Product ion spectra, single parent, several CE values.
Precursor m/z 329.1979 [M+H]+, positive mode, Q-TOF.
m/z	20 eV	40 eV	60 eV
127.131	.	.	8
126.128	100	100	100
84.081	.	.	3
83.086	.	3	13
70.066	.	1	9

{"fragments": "126.128 C8H16N+; 83.086 C6H11+", "formula": "C18H24N4O2", "smiles": "n1oc(C(C)N2C(C)CCC2C)nc1-c1ccc(NC(C)=O)cc1"}
